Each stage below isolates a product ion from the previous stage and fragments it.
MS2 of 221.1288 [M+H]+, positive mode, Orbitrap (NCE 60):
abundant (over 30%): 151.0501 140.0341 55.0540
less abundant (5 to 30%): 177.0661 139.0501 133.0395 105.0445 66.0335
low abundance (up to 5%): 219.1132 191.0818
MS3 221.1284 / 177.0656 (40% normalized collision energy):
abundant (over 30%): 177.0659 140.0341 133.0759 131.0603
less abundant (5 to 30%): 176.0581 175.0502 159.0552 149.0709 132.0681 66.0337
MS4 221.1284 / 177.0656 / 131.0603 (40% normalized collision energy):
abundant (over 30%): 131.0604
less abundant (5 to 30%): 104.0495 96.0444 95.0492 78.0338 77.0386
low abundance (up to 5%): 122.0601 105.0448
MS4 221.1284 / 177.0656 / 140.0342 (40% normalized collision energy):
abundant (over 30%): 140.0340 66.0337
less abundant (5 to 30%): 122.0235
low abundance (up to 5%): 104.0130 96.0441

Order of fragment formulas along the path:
C12H17N2O2+, minus C3H8 gives C9H9N2O2+, minus CH2O2 gives C8H7N2+
Q: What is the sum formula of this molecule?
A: C12H16N2O2
Q: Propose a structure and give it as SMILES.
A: CC1CCCN(c2cc(C(=O)O)ccn2)C1
